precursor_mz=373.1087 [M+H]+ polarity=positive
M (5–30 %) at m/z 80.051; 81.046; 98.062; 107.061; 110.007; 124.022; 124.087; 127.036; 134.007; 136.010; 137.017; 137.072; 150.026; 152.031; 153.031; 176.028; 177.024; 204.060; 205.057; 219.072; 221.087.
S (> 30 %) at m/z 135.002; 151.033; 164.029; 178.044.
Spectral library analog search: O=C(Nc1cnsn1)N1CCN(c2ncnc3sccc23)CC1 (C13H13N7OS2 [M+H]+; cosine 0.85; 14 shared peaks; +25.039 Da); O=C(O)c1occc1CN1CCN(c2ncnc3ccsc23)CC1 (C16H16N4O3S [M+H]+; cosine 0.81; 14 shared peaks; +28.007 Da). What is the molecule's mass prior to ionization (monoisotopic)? 372.1005. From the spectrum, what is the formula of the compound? C16H16N6O3S. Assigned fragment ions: 221.087 C10H13N4S+; 219.072 C10H11N4S+; 204.060 C10H10N3S+; 178.044 C8H8N3S+; 164.029 C7H6N3S+; 153.031 C6H5N2O3+; 135.002 C6H3N2S+; 81.046 C4H5N2+. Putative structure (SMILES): Cn1nc(C(=O)O)cc1C(=O)N1CCN(c2ncnc3ccsc23)CC1. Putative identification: 1-methyl-5-(4-{thieno[3,2-d]pyrimidin-4-yl}piperazine-1-carbonyl)-1H-pyrazole-3-carboxylic acid. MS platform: Bruker timsTOF Pro 2. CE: 60 eV. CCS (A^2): 183.8.
